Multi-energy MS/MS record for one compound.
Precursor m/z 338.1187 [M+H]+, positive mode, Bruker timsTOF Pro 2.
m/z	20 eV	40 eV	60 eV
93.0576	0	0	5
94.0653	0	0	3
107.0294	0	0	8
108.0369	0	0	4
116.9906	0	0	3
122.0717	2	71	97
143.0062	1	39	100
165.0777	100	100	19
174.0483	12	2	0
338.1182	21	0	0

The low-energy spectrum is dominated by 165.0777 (C7H9N4O+), the high-energy spectrum by 143.0062 (C7H5ClF+).
Question: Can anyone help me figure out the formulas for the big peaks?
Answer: 174.0483 C8H10ClFN+, 165.0777 C7H9N4O+, 143.0062 C7H5ClF+, 122.0717 C6H8N3+
Question: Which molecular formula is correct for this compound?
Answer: C15H17ClFN5O
Question: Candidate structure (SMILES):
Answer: CN(Cc1c(F)cccc1Cl)C(=O)NCc1nnc2n1CCC2
